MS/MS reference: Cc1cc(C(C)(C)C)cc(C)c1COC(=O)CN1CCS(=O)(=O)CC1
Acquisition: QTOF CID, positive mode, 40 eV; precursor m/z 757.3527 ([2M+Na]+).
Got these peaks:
175.149/0.20; 216.030/0.11; 390.172/1.00
CCS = 271.7
